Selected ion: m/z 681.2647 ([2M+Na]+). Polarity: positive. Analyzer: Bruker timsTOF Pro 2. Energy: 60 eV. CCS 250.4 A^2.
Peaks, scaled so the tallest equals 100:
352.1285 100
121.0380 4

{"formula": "C17H19N3O4", "fragments": "121.0380 C4H6N2NaO+", "groups": "ester; lactam; methoxy; tertiary amine; benzene ring; piperazine", "smiles": "COC(=O)CC1C(=O)NCCN1Cc1ncc(-c2ccccc2)o1"}
